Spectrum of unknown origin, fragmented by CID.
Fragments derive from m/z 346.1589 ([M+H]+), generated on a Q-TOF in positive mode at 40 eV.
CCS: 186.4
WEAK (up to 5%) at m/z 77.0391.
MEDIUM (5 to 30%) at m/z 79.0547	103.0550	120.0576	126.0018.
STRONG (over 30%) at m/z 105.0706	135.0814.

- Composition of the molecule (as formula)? C18H23N3O2S
- List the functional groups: amide; methoxy; tertiary amine; benzene ring; piperazine
- Name: 1-[2-(4-methoxyphenyl)ethyl]-4-(3-methyl-1,2-thiazole-4-carbonyl)piperazine
- Output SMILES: COc1ccc(CCN2CCN(C(=O)c3csnc3C)CC2)cc1
